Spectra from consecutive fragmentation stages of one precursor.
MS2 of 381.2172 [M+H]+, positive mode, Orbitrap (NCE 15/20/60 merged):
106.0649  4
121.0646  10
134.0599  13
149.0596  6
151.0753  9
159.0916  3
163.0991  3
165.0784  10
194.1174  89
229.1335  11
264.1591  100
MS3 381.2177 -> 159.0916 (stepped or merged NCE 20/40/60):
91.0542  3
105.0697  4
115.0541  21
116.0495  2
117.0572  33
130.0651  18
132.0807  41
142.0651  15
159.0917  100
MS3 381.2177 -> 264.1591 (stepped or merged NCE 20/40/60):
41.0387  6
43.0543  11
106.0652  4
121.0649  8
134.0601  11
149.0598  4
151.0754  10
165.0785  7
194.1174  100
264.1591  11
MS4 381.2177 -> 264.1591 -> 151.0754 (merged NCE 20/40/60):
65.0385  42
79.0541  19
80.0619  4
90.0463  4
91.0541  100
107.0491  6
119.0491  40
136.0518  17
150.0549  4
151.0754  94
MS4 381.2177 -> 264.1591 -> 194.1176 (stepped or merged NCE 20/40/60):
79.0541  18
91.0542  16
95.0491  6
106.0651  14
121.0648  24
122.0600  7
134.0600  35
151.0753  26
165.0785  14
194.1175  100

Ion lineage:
C23H29N2O3+ -(C13H18O3)-> C10H11N2+
C23H29N2O3+ -(C8H7N)-> C15H22NO3+ -(C6H11NO)-> C9H11O2+
C23H29N2O3+ -(C8H7N)-> C15H22NO3+ -(C4H6O)-> C11H16NO2+
What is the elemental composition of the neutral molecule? C23H28N2O3
Structure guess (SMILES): CCOc1ccc(C(CNC(=O)C(C)C)c2c[nH]c3ccccc23)cc1OC
